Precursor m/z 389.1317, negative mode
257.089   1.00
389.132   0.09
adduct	[M-H]-
neutral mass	390.1400
formula	C15H18N8O5
groups	amide, alcohol, imidazole, pyrazole, pyrimidine
name	Regadenoson
smiles	CNC(=O)c1cnn(-c2nc(N)c3ncn(C4OC(CO)C(O)C4O)c3n2)c1
instrument	Orbitrap ID-X
collision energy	30% (normalized)
